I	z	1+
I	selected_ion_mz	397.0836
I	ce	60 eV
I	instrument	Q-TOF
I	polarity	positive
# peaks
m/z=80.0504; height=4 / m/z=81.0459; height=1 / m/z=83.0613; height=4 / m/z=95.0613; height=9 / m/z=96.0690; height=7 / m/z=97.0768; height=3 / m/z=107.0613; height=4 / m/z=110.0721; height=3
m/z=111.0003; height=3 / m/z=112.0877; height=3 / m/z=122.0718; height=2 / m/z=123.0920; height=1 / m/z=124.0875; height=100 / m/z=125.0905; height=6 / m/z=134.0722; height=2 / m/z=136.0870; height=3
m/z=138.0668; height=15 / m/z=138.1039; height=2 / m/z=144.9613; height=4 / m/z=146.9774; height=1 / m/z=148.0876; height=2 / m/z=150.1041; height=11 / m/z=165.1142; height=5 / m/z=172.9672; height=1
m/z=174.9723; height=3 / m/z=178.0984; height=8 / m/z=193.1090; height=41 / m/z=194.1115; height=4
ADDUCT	[M+H]+
CANDIDATE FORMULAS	C17H18Cl2N4O3 (+1.8 ppm), C22H13N4O2P (-3.3 ppm), C12H18ClFN6O4S (-4.9 ppm); 221 CHNOPSFCl formulas within 10 ppm
FORMULA	C17H18Cl2N4O3
PRECURSOR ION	C17H19Cl2N4O3+
FRAGMENTS	193.1090 C9H13N4O+; 178.0984 C9H12N3O+; 138.0668 C6H8N3O+; 124.0875 C6H10N3+; 95.0613 C5H7N2+
GROUPS	amide, lactam, benzene ring, pyrazole, aryl chloride
SMILES	n1(C)nc(C)cc1N1CCC(NC(=O)COc2cc(Cl)cc(Cl)c2)C1=O
